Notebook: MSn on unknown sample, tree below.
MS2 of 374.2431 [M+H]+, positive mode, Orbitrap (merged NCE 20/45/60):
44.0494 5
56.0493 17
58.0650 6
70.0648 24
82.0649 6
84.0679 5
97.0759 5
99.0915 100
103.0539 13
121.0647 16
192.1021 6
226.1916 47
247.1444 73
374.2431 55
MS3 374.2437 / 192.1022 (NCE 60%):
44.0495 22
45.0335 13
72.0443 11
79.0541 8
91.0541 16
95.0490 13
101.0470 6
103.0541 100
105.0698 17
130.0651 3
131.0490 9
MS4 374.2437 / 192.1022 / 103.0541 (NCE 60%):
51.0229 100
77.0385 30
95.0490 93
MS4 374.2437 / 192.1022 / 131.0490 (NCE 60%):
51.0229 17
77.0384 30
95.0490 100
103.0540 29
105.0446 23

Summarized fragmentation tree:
C21H32N3O3+, minus C10H18N2O gives C11H14NO2+, minus C3H7NO2 gives C8H7+
C21H32N3O3+, minus C10H18N2O gives C11H14NO2+, minus C2H7NO gives C9H7O+
Question: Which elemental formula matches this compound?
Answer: C21H31N3O3
Question: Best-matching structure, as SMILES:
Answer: O=C(CN1CCN(C(=O)C(O)Cc2ccccc2)CC1)N1CCCCCC1
